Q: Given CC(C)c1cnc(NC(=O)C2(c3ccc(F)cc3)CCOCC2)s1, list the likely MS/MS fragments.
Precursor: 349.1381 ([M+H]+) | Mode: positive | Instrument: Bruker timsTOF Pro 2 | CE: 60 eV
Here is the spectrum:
HIGH, > 30 %: [109.0456 [C7H6F+]	121.0458 [C8H6F+]	149.0771 [C10H10F+]]
MID, 5–30 %: [101.0178	101.0396	103.0551	115.0551	123.0615 [C8H8F+]	128.0410	129.0709	133.0459 [C9H6F+]	134.0536 [C9H7F+]	135.0613 [C9H8F+]	143.0646	146.0536 [C10H7F+]]
LOW, ≤ 5 %: [77.0397	83.0302	128.0625 [C10H8+]	161.0766 [C11H10F+]]
Ion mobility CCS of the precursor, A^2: 184.4
